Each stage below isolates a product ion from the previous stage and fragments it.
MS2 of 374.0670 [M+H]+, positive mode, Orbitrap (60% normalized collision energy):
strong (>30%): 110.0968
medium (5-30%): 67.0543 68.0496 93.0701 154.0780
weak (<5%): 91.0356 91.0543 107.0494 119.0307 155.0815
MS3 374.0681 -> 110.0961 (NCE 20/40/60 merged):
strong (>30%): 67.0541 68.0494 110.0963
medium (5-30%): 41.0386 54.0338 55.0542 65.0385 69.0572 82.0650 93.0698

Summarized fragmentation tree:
C15H19BrF2N3O+ -(C8H7BrF2N2O)-> C7H12N+
Q: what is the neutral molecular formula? C15H18BrF2N3O
Canonical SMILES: O=C(C1CC(F)(F)C1)N1C2CCC1CC(n1cc(Br)cn1)C2
